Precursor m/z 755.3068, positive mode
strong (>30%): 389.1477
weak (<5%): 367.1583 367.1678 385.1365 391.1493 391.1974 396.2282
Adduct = [2M+Na]+
Formula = C21H22N2O4
Instrument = Bruker timsTOF Pro 2
Collision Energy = 20 eV
Ccs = 282.7
